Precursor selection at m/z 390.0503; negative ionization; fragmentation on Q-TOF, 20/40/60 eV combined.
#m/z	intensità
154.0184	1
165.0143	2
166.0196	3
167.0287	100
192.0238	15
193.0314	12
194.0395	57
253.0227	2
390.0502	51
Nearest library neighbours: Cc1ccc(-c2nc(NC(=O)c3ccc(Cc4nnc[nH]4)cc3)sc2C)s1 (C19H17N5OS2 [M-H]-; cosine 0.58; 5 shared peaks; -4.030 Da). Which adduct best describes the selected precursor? [M-H]-. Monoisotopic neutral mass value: 391.0573. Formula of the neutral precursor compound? C16H14FN5O2S2. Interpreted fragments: 167.0287 C7H7N2OS-. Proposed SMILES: Cc1nc(SCc2nnc(C(=O)Nc3ccc(F)cc3)s2)nc(O)c1C.
